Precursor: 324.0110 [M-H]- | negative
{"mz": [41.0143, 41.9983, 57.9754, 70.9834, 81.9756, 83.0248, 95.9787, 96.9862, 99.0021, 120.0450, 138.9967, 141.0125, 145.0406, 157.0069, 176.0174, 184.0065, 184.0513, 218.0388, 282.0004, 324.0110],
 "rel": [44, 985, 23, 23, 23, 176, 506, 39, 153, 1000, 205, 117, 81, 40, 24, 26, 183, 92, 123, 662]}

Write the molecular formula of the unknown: C12H11N3O4S2. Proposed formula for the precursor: C12H10N3O4S2-. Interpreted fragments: 120.0450 C7H6NO-; 95.9787 C3N2S-; 41.9983 CNO-. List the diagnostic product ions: 41.9983 = cyanate. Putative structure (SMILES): CC(=O)Nc1ncc(S(=O)(=O)NC(=O)c2ccccc2)s1. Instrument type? Orbitrap ID-X, MSn scans merged into one pseudo-MS2. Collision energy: NCE 20/30/40/60 merged.
